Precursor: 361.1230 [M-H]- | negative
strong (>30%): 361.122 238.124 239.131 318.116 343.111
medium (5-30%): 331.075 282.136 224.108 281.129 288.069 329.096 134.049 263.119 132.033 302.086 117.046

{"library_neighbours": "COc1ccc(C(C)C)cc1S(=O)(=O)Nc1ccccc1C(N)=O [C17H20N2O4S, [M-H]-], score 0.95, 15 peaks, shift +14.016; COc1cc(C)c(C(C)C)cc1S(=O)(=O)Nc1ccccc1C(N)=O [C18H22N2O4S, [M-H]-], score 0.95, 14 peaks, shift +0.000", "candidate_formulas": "C18H22N2O4S (+0.7 ppm), C18H25ClF2OS (+5.5 ppm), C10H18F4N6O4 (-6.3 ppm); 102 CHNOPSFCl formulas within 10 ppm", "formula": "C18H22N2O4S", "name": "2-(5-tert-butyl-2-methoxybenzenesulfonamido)benzamide", "smiles": "O=S(=O)(Nc1ccccc1C(N)=O)c1cc(C(C)(C)C)ccc1OC", "instrument": "Bruker timsTOF Pro 2", "collision_energy": "40 eV", "ccs": "183.8"}
